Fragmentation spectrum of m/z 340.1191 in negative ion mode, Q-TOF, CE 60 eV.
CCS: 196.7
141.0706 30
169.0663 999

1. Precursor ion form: [M-H]-
2. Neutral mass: 341.1263
3. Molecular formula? C19H19NO5
4. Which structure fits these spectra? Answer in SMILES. O=C(O)C1COCCN1C(=O)COc1ccccc1-c1ccccc1
